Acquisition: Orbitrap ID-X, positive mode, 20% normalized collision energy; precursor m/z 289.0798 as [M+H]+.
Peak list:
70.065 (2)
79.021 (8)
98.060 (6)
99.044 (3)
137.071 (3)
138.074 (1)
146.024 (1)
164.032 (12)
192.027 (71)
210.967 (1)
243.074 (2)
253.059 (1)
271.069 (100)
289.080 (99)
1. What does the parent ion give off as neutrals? H2O (water) to 271.069
2. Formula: C12H11F3N2O3
3. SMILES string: O=C(O)C1CCN(C(=O)c2ccc(C(F)(F)F)cn2)C1
